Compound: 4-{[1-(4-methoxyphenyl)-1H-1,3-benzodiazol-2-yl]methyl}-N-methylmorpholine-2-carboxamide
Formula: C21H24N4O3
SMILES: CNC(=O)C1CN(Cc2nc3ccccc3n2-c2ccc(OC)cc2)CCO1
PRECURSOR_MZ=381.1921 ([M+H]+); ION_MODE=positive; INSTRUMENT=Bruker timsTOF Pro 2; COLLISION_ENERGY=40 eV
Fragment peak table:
86.061:4 114.056:4 157.098:34 194.084:4 206.084:55 222.080:18 225.103:4 237.103:100
CCS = 193.7
